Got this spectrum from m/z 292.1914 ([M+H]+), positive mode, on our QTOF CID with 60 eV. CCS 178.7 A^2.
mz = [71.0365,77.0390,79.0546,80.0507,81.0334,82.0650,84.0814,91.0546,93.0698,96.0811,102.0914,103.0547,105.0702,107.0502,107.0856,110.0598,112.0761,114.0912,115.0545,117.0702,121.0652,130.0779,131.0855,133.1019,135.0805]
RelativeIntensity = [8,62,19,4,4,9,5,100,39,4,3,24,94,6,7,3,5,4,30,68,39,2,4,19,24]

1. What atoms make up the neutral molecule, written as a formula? C17H25NO3
2. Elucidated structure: Cc1ccc(C(C)C)cc1OCC(=O)N1CC(C)(CO)C1
